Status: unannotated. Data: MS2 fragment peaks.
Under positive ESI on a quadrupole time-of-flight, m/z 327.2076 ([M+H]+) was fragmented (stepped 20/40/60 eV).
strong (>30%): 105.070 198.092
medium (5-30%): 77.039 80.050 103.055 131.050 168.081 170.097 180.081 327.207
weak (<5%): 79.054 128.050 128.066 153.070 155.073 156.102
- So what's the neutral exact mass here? 326.1994
- Assign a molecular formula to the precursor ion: C20H27N2O2+
- Assign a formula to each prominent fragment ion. 198.092 C13H12NO+; 180.081 C13H10N+; 170.097 C12H12N+; 168.081 C12H10N+; 105.070 C8H9+; 103.055 C8H7+; 80.050 C5H6N+; 77.039 C6H5+
- The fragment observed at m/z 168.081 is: C12H10N+
- Mass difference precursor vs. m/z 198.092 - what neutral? C7H15NO
- Are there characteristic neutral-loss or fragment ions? 77.039 = phenyl
- Suggest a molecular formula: C20H26N2O2
- Sum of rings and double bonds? 9
- Groups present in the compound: amide, benzene ring, piperidine
- Enter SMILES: CCOC1CCN(C(=O)c2cccn2CCc2ccccc2)CC1
